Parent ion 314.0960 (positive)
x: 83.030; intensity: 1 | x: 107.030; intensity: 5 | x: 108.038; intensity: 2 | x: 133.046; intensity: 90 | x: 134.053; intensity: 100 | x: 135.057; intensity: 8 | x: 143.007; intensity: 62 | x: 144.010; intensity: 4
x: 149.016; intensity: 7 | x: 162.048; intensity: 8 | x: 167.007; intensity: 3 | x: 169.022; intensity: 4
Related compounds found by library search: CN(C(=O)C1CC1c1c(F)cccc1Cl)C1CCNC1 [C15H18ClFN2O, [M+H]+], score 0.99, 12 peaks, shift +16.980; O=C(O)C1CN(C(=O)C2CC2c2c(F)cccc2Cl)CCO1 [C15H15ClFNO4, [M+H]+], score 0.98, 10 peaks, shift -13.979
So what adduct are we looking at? [M+H]+
Which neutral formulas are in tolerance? C8H16F5N3O2S (+1.2 ppm), C15H17ClFNO3 (+2.0 ppm), C7H15F4N3O6 (-3.1 ppm); 52 CHNOPSFCl formulas within 10 ppm
Formula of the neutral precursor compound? C15H17ClFNO3
What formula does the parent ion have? C15H18ClFNO3+
Please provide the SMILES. c1ccc(Cl)c(C2CC2C(=O)NCC(C)(C)C(=O)O)c1F
MS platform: Bruker timsTOF Pro 2
CE: 60 eV
CCS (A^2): 168.6
